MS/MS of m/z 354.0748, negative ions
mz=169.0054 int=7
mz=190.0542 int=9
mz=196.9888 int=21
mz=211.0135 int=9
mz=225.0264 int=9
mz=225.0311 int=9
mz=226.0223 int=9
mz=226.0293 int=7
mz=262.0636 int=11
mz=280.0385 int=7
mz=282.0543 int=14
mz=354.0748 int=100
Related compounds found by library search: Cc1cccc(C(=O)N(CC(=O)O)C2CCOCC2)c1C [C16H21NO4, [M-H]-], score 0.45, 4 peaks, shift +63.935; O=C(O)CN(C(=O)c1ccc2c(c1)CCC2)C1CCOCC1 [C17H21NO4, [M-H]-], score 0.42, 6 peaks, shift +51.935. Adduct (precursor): [M-H]-. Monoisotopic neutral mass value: 355.0823. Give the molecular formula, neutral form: C16H18ClNO6. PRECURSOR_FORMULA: C16H17ClNO6-. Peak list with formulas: 282.0543 C13H13ClNO4-; 280.0385 C13H11ClNO4-; 262.0636 C14H13ClNO2-; 196.9888 C8H4ClNO3-; 169.0054 C8H6ClO2-. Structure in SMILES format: O=C(O)CN(C(=O)c1cc(Cl)c2c(c1)OCCO2)C1CCOCC1. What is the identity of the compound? 2-[1-(8-chloro-2,3-dihydro-1,4-benzodioxin-6-yl)-N-(oxan-4-yl)formamido]acetic acid. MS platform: Bruker timsTOF Pro 2. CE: stepped 20/40/60 eV. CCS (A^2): 249.6.
